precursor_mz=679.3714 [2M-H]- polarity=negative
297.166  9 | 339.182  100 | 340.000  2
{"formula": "C19H24N4O2", "fragments": "339.182 C19H23N4O2-", "instrument": "Bruker timsTOF Pro 2", "collision_energy": "20/40/60 eV combined", "ccs": "270.2"}
